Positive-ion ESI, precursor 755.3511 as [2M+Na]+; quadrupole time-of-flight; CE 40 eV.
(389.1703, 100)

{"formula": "C19H22N6O2", "precursor_ion": "C38H44N12NaO4+", "fragments": "389.1703 C19H22N6NaO2+"}
